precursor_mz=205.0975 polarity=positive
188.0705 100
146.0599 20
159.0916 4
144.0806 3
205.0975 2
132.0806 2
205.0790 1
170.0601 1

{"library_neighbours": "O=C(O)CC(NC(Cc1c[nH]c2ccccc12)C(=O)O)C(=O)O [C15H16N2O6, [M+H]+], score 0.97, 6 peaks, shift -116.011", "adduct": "[M+H]+", "formula": "C11H12N2O2", "fragments": "188.0705 C11H10NO2+, 159.0916 C10H11N2+", "neutral_losses": "H3N (ammonia) to 188.0705; CH2O2 (formic acid (or H2O + CO)) to 159.0916", "smiles": "NC(Cc1c[nH]c2ccccc12)C(=O)O", "name": "L-tryptophan", "reported_from": "Atractylodes lancea, Solanum lycopersicum and others", "instrument": "Orbitrap ID-X", "collision_energy": "15% (normalized)"}
